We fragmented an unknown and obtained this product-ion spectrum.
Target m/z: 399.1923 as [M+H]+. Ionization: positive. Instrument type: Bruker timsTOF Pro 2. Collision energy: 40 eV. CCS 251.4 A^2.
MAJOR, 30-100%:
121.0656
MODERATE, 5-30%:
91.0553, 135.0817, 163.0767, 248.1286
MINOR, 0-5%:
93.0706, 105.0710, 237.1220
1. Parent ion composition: C22H27N2O5+
2. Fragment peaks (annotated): 248.1286 C14H18NO3+, 163.0767 C10H11O2+, 135.0817 C9H11O+, 121.0656 C8H9O+, 91.0553 C7H7+
3. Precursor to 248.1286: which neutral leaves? C8H9NO2
4. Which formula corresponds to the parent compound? C22H26N2O5
5. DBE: 11
6. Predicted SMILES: CCN(CC(=O)Nc1ccc2c(c1)OCCO2)C(=O)CCc1ccccc1OC
7. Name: N-{[(2,3-dihydro-1,4-benzodioxin-6-yl)carbamoyl]methyl}-N-ethyl-3-(2-methoxyphenyl)propanamide
